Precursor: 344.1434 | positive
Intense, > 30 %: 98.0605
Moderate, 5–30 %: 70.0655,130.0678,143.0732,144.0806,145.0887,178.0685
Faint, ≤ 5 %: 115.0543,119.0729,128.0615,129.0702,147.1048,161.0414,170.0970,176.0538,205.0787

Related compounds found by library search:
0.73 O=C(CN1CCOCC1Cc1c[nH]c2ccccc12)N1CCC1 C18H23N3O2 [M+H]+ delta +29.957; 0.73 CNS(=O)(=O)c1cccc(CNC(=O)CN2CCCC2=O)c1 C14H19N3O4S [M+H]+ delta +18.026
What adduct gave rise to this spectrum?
[M+H]+
Determine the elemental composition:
C18H21N3O2S
Q: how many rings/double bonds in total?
10
Candidate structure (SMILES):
O=C(CC1CCCC(=O)N1)Nc1nc2c3c(ccc2s1)CCCC3
Instrument:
Bruker timsTOF Pro 2
Which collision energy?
60 eV
CCS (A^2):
189.7
